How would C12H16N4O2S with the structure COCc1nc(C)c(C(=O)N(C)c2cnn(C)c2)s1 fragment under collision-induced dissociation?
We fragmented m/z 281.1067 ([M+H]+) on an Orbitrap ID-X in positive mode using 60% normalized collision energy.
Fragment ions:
- 42.034;100 (C2H4N+)
- 69.987;32
- 70.995;3
- 83.060;7 (C4H7N2+)
- 107.060;4
- 110.071;71 (C5H8N3+)
- 111.013;25 (C5H5NS+)
- 112.021;8 (C5H6NS+)
- 124.087;3
- 125.016;4 (C5H5N2S+)
- 139.008;17
